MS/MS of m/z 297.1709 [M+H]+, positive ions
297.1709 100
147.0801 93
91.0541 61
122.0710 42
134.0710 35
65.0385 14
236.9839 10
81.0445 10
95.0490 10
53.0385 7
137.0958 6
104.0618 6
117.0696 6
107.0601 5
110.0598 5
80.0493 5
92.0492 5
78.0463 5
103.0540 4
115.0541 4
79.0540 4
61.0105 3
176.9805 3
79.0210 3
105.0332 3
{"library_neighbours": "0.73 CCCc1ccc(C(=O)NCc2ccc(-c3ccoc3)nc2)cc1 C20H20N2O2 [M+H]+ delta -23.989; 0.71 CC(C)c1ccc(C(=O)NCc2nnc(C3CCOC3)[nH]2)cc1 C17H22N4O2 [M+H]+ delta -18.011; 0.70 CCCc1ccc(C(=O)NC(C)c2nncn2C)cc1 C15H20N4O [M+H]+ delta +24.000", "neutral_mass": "296.1637", "candidate_formulas": "C17H20N4O (-0.3 ppm), C9H24N6O3S (+1.9 ppm), C14H26F2O2S (+5.0 ppm); 11 CHNOPSFCl formulas within 5 ppm", "formula": "C17H20N4O", "fragments": "147.0801 C10H11O+; 134.0710 C7H8N3+; 122.0710 C6H8N3+; 104.0618 C8H8+; 91.0541 C7H7+", "smiles": "CC(C)c1ccc(C(=O)N2CCc3nc(N)ncc3C2)cc1", "name": "6-[4-(propan-2-yl)benzoyl]-5H,6H,7H,8H-pyrido[4,3-d]pyrimidin-2-amine", "instrument": "Orbitrap ID-X, MSn scans merged into one pseudo-MS2", "collision_energy": "stepped or merged NCE 20/30/40/45/60"}
